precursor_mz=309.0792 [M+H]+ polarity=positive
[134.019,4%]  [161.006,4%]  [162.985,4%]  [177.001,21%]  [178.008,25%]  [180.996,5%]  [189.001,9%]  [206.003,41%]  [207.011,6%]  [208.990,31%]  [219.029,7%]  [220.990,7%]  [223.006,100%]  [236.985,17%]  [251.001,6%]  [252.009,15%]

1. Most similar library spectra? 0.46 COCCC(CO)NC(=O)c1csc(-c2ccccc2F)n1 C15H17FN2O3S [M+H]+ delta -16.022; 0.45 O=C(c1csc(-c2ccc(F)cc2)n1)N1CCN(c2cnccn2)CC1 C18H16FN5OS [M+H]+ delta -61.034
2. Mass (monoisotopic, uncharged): 308.0718
3. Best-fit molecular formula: C15H16O5S
4. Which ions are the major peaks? 252.009 C11H8O5S+; 223.006 C10H7O4S+; 220.990 C10H5O4S+; 207.011 C10H7O3S+; 206.003 C10H6O3S+; 189.001 C10H5O2S+; 178.008 C9H6O2S+; 177.001 C9H5O2S+
5. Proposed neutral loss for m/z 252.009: C4H9
6. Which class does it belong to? Isothiochromenes
7. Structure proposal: COc1ccc2cc(C(=O)OC(C)C)sc(=O)c2c1OC
8. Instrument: Orbitrap ID-X
9. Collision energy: NCE 60%
